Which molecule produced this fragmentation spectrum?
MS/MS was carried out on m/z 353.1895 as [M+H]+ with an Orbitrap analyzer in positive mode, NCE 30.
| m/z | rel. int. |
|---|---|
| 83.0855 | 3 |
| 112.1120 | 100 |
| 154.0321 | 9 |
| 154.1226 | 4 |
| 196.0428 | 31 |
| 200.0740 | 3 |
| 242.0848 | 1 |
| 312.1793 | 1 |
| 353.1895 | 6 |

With [M+H]+ as the ion type, we get M = 353.1895 - 1.0073 = 352.1822.
Got 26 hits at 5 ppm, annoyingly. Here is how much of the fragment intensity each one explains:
C16H22F2N6O -0.3 ppm, 93%
C18H28N2O3S +0.5 ppm, 99%
C10H24N8O6 +1.0 ppm, 93%
Note: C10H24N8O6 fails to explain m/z 154.0321, but C18H28N2O3S accounts for it as C7H8NOS+.
The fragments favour C18H28N2O3S (+0.5 ppm; RDBE 6).
Product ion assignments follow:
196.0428 C9H10NO2S+, loss of C9H19NO
154.1226 C9H16NO+, loss of C9H13NO2S
154.0321 C7H8NOS+, loss of C11H21NO2
112.1120 C7H14N+, loss of C11H15NO3S
Fragmentation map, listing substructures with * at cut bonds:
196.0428 *Nc1sc(CC)cc1C(=O)OCC
154.1226 *C(=O)CCNC1CCCCC1
112.1120 *CNC1CCCCC1
Everything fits CCOC(=O)c1cc(CC)sc1NC(=O)CCNC1CCCCC1, a C18H28N2O3S molecule.
